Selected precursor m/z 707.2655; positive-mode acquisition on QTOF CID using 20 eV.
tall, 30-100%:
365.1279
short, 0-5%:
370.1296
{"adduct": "[2M+Na]+", "formula": "C19H19FN2O3"}
